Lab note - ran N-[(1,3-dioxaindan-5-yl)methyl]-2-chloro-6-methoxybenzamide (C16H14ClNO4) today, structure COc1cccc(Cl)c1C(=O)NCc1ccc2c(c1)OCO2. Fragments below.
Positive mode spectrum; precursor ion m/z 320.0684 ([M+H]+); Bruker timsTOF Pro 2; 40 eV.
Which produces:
- major, >30%: 135.045 [C8H7O2+]
- moderate, 5-30%: 77.040 [C6H5+]	169.006 [C8H6ClO2+]
- minor, <5%: 79.056 [C6H7+]	105.035 [C7H5O+]
Collision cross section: 170.4
